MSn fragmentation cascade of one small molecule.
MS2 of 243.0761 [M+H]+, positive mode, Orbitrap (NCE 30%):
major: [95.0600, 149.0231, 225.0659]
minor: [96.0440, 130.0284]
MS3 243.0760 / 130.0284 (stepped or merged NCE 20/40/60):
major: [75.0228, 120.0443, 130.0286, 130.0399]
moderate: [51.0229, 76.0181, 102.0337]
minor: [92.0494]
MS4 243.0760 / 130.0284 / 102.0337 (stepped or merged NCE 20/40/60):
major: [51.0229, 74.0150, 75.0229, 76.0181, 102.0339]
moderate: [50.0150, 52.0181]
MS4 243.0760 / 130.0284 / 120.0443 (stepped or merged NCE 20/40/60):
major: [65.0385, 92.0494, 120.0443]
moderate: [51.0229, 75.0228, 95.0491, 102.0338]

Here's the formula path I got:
C13H11N2O3+, minus C5H7NO2 gives C8H4NO+, minus CO gives C7H4N+
Question: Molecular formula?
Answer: C13H10N2O3
Question: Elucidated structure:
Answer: O=C(O)c1ccccc1C(=O)Nc1ccccn1
